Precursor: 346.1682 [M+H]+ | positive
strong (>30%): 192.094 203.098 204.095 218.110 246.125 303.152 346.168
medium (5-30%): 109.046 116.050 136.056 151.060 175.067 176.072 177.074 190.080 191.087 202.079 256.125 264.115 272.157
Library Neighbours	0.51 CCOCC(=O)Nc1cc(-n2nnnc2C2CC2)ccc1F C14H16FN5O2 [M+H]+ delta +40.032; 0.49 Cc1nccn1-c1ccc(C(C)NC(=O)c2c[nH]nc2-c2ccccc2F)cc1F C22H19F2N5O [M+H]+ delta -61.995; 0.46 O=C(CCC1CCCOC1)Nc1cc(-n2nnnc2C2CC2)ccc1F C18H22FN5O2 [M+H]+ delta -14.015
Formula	C17H20FN5O2
Precursor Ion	C17H21FN5O2+
Diagnostic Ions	109.046 = fluorobenzyl
Smiles	CC(OCC1CC1)C(=O)Nc1cc(-n2nnnc2C2CC2)ccc1F
Instrument	Bruker timsTOF Pro 2
Collision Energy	20/40/60 eV combined
Ccs	187.8
